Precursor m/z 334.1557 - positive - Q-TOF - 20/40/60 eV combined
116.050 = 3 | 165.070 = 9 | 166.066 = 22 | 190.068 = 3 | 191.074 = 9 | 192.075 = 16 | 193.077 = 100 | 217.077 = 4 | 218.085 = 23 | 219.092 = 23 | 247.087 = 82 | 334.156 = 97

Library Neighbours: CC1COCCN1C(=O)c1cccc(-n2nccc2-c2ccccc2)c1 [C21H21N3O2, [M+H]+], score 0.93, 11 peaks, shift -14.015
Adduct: [M+H]+
Formula: C20H19N3O2
Precursor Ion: C20H20N3O2+
Neutral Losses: C4H9NO (morpholine) to 247.087
Groups: amide, benzene ring, morpholine, pyrazole
Smiles: O=C(c1cccc(-n2nccc2-c2ccccc2)c1)N1CCOCC1
